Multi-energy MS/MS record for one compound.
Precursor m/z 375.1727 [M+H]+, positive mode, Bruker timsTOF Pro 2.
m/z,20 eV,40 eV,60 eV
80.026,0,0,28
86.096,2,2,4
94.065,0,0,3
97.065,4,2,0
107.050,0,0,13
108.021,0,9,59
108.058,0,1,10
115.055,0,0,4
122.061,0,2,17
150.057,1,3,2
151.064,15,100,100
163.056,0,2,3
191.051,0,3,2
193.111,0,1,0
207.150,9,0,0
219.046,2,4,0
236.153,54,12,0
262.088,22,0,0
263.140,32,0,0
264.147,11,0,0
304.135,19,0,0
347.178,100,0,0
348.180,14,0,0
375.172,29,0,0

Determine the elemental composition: C20H23FN2O4. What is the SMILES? CCCC1(C)C(=O)NCCN1C(=O)c1ccc(COc2ccc(F)cc2)o1. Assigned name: 4-{5-[(4-fluorophenoxy)methyl]furan-2-carbonyl}-3-methyl-3-propylpiperazin-2-one.
